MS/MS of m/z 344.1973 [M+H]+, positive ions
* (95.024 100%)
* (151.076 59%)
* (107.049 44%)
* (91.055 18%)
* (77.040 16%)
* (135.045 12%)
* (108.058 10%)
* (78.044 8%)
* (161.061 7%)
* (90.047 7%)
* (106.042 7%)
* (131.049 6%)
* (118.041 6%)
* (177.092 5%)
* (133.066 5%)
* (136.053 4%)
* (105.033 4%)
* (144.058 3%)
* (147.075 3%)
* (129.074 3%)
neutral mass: 343.1896
formula: C19H25N3O3
fragments: 161.061 C10H9O2+; 151.076 C9H11O2+; 135.045 C8H7O2+; 108.058 C5H6N3+; 107.049 C7H7O+; 95.024 C4H3N2O+; 91.055 C7H7+; 77.040 C6H5+
smiles: COc1ccc(CCC2CCCCN2C(=O)c2cc[nH]n2)cc1OC
instrument: Bruker timsTOF Pro 2
collision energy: 60 eV
ccs: 256.7
